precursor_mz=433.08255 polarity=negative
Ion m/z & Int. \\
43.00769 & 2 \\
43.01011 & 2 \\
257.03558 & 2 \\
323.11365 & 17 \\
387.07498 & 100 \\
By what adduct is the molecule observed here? [M+HCOO]-
Formulas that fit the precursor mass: C17H16N4O5S (+0.5 ppm), C15H18F2N4O2S2 (+1.1 ppm), C19H26Cl2S2 (-2.5 ppm), C25H15ClF2 (+3.4 ppm); 98 CHNOPSFCl formulas within 5 ppm
Neutral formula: C17H16N4O5S
Please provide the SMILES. n1(CC#Cc2cccc(O)c2)c(=O)n(C)c(=O)c2c1nc(S(C)(=O)=O)n2C
Instrument: Orbitrap ID-X
Collision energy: NCE 15
